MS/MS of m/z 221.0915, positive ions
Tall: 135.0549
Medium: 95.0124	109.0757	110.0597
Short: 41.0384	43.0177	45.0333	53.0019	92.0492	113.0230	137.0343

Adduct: [M+H]+
Neutral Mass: 220.0848
Formula: C11H12N2O3
Rdbe: 7
Smiles: Cc1cc(NC(=O)C2(C(=O)O)CC2)ccn1
Instrument: Orbitrap ID-X
Collision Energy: 60% (normalized)
